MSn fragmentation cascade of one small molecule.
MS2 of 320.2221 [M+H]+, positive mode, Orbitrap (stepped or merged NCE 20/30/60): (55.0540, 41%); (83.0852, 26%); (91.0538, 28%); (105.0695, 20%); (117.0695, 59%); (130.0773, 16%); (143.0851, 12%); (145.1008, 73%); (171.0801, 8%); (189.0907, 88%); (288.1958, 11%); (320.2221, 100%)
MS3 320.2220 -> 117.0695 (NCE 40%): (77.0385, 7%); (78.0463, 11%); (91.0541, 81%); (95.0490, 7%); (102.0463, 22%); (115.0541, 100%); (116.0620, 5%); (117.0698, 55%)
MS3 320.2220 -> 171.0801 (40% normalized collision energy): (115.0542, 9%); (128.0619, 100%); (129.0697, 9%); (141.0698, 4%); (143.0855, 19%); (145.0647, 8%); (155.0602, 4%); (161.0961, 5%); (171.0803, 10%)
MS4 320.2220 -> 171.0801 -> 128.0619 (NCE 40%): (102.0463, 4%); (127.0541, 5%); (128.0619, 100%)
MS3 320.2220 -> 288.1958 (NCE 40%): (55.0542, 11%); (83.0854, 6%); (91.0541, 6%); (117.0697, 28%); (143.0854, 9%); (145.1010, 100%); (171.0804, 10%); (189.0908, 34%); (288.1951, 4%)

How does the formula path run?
C19H30NO3+ -(C10H21NO3)-> C9H9+
C19H30NO3+ -(C7H19NO2)-> C12H11O+ -(C2H3O)-> C10H8+
C19H30NO3+ -(CH4O)-> C18H26NO2+
formula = C19H29NO3
smiles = C(C(C)C)C(COC)NCC1CCCc2ccc(C(=O)O)cc21
name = 8-{[(1-methoxy-4-methylpentan-2-yl)amino]methyl}-5,6,7,8-tetrahydronaphthalene-2-carboxylic acid
